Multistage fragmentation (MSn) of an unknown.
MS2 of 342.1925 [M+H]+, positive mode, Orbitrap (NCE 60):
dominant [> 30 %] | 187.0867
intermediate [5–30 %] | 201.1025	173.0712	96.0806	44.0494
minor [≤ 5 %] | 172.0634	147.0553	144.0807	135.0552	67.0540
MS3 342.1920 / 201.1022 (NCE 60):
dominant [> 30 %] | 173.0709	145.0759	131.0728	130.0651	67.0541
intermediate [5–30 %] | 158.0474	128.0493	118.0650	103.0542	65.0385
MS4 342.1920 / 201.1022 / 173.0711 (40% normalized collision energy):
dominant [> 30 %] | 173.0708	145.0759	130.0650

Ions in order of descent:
C18H24N5O2+, minus C6H11N3O gives C12H13N2O+, minus C2H4 gives C10H9N2O+
formula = C18H23N5O2
smiles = CC(C)c1noc(CN2CCC(n3c(=O)[nH]c4ccccc43)CC2)n1
